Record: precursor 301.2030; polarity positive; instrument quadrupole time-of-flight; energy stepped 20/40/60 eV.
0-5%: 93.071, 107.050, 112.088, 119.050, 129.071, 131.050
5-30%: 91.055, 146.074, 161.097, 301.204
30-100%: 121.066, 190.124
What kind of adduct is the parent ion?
[M+H]+
Calculate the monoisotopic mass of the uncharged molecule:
300.1950
Precursor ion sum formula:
C17H25N4O+
Formula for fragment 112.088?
C5H10N3+
Neutral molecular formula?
C17H24N4O
What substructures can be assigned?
methoxy, tertiary amine, benzene ring, pyrrolidine
What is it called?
3-ethyl-5-{[2-(2-methoxyphenyl)pyrrolidin-1-yl]methyl}-4-methyl-4H-1,2,4-triazole
Give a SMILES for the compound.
CCc1nnc(CN2CCCC2c2ccccc2OC)n1C
